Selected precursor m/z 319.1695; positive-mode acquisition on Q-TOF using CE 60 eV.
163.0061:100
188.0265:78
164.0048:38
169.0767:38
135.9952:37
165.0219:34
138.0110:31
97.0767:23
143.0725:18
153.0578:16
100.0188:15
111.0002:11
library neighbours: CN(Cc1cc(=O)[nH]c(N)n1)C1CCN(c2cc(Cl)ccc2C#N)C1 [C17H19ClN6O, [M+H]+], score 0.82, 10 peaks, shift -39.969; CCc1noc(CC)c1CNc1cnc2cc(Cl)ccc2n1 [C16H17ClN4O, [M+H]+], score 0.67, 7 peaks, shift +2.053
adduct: [M+H]+
formula: C17H23ClN4
smiles: CCN1CCN(C2CCN(c3cc(Cl)ccc3C#N)C2)CC1
